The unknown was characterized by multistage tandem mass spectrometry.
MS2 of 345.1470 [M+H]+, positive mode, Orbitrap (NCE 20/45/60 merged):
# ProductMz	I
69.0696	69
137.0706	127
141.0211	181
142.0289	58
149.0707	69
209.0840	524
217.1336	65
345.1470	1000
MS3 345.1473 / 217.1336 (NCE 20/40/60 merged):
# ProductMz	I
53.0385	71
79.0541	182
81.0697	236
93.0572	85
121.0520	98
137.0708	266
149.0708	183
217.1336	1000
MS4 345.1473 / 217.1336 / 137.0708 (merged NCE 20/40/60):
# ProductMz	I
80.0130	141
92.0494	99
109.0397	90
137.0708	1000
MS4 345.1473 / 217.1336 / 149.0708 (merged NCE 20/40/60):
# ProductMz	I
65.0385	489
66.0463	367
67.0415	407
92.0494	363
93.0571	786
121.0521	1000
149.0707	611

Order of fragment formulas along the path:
C18H22ClN4O+, minus C5H5ClN2 gives C13H17N2O+, minus C6H8 gives C7H9N2O+
C18H22ClN4O+, minus C5H5ClN2 gives C13H17N2O+, minus C5H8 gives C8H9N2O+
1. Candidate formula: C18H21ClN4O
2. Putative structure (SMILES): O=c1ccc(C2CC2)nn1CC1CCN(c2ccncc2Cl)CC1
